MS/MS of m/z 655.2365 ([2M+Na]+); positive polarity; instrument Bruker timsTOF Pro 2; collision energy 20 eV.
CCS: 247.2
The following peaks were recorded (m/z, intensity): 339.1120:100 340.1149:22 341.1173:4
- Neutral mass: 316.1223
- Proposed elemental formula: C17H17FN2O3
